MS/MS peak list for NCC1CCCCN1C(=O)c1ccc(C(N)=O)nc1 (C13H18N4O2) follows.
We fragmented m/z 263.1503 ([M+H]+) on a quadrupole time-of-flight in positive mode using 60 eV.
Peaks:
66.0463:2[C5H6+] 76.0186:5[C5H2N+] 77.0387:12[C6H5+] 78.0341:100[C5H4N+] 79.0545:20[C6H7+] 81.0702:16[C6H9+] 84.0807:12[C5H10N+] 91.0552:3 93.0449:6[C5H5N2+] 98.0969:13[C6H12N+] 104.0136:24[C6H2NO+] 117.0453:3[C7H5N2+] 121.0398:56[C6H5N2O+] 149.0344:14[C7H5N2O2+]
